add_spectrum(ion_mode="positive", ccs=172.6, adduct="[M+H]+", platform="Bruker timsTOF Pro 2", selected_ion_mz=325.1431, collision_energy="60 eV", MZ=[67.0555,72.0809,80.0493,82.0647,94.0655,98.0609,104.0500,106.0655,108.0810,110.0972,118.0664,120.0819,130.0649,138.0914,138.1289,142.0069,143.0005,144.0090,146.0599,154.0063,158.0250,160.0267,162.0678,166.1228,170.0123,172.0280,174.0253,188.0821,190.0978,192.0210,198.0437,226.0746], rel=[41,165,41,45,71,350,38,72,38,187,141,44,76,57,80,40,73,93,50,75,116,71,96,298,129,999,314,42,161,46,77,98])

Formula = C15H21ClN4O2
Smiles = Cn1ncc(N2CCC(C(=O)N3CCCC3)CC2)c(Cl)c1=O
